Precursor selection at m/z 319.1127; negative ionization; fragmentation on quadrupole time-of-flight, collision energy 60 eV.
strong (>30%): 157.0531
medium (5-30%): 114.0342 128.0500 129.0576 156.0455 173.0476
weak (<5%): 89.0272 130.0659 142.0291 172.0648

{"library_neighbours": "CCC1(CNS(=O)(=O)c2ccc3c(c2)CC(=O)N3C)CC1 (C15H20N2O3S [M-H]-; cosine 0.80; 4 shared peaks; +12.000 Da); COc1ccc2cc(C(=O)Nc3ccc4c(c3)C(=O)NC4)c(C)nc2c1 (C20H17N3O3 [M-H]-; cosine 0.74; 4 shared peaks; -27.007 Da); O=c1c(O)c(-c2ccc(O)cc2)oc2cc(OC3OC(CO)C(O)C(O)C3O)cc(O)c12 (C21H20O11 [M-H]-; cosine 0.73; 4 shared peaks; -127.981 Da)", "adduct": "[M-H]-", "formula": "C16H20N2O3S", "fragments": "157.0531 C10H7NO-, 156.0455 C10H6NO-, 128.0500 C9H6N-", "smiles": "CCC1(CNS(=O)(=O)c2ccc3[nH]c(=O)c(C)cc3c2)CC1"}
